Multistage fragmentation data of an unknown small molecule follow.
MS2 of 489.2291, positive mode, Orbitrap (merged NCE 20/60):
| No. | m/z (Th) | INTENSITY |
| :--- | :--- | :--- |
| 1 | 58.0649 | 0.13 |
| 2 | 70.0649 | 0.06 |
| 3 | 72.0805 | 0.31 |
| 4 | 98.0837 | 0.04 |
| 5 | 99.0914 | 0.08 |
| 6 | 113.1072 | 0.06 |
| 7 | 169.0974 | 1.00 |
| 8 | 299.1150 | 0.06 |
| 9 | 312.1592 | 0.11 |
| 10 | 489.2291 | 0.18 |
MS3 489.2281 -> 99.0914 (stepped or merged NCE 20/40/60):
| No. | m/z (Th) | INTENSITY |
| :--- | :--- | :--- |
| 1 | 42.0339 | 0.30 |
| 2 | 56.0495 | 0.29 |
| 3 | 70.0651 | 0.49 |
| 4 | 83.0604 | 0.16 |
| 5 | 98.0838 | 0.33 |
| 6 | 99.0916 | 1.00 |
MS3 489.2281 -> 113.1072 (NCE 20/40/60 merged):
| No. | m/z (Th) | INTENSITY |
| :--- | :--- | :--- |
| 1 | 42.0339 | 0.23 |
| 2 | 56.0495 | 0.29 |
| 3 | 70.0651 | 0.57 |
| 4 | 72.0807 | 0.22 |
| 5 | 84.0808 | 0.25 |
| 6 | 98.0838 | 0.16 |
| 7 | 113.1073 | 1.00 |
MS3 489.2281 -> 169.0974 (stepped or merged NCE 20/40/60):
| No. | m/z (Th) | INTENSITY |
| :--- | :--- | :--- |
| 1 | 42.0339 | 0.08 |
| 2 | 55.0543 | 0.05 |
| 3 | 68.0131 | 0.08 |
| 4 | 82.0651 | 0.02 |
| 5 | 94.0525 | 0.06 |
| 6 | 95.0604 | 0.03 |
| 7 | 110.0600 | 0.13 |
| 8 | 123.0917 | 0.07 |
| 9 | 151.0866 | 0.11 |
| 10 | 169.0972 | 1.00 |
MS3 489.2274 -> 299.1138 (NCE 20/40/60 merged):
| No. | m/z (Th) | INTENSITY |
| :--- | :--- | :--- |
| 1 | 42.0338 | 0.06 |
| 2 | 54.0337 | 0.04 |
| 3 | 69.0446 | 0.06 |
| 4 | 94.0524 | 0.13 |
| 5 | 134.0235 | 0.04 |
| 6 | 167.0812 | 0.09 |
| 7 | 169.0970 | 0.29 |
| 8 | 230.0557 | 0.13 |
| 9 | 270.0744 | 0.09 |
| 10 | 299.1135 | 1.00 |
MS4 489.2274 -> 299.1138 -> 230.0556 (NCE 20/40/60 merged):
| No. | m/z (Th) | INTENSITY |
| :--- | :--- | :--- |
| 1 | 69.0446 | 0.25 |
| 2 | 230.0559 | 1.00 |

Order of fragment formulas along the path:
C23H33N6O4S+ -(C18H22N4O4S)-> C5H11N2+
C23H33N6O4S+ -(C17H20N4O4S)-> C6H13N2+
1. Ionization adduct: [M+H]+
2. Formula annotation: C23H32N6O4S
3. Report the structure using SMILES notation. CCCc1nc(C)c2c(=O)nc(-c3cc(S(=O)(=O)N4CCN(CC)CC4)ccc3OCC)[nH]n12
